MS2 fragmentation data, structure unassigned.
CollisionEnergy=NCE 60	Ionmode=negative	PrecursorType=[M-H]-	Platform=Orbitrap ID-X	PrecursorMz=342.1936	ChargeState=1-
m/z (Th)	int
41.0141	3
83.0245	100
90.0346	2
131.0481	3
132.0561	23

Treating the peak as [M-H]- leaves a neutral of 342.1936 + 1.0073 = 343.2009 Da.
How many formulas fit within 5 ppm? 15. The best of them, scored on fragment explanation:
C18H25N5O2 +0.1 ppm, 98%
C15H26FN5O3 -3.2 ppm, 98%
C16H30N3O3P -4.7 ppm, 98%
Result: C18H25N5O2 (+0.1 ppm, RDBE 9). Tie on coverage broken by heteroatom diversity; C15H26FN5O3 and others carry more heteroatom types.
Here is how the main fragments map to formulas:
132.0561 C7H6N3-, loss of C11H18N2O2
83.0245 C3H3N2O-, loss of C15H21N3O
Cleaved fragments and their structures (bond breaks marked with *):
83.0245 *c1noc(C)n1
All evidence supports C18H25N5O2 with the connectivity Cc1nc(-c2cccc(NC(=O)NCCC3CCN(C)CC3)c2)no1.
